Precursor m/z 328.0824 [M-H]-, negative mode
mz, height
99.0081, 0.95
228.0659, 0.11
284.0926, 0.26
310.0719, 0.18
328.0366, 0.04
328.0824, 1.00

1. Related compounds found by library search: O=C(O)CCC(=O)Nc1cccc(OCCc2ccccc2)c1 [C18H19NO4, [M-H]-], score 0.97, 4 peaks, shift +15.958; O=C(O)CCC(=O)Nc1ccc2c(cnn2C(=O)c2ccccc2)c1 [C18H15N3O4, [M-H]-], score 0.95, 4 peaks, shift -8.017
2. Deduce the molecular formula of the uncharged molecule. C17H15NO6
3. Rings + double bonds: 11
4. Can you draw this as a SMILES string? O(c1ccc(NC(=O)CCC(=O)O)cc1)c1ccc2c(c1)OCO2
5. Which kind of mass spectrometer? Orbitrap ID-X
6. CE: NCE 20%
